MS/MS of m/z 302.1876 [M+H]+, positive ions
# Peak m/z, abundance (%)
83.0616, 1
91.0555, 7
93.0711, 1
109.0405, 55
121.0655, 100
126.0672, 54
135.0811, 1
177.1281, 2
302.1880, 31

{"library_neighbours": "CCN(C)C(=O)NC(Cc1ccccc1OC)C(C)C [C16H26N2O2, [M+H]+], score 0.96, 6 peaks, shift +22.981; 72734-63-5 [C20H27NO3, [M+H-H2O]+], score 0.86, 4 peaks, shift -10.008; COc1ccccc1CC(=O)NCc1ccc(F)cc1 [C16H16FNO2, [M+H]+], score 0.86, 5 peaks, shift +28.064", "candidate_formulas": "C11H25F2N3O4 (-3.3 ppm), C9H25ClFN7O (+3.4 ppm), C17H23N3O2 (+4.3 ppm), C12H21F2N7 (-7.7 ppm), C12H23F4N3O (+8.6 ppm); 17 CHNOPSFCl formulas within 10 ppm", "formula": "C17H23N3O2", "groups": "amide, methoxy, benzene ring, pyrazole", "smiles": "C(C)(C)C(Cc1ccccc1OC)NC(=O)c1cnn(C)c1", "instrument": "Bruker timsTOF Pro 2", "collision_energy": "20 eV"}
